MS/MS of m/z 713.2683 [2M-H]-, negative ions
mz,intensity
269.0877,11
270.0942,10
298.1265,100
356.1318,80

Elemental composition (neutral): C17H21F2NO5
Major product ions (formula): 356.1318 C17H20F2NO5-, 298.1265 C15H18F2NO3-, 270.0942 C13H14F2NO3-
Which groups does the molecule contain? carboxylic acid, amide, benzene ring
Which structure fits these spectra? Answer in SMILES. c1(OCC)cc(C(=O)N2CCCC(F)(F)CC2)ccc1OCC(=O)O
Which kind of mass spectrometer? Bruker timsTOF Pro 2
CE: stepped 20/40/60 eV
CCS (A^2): 251.4
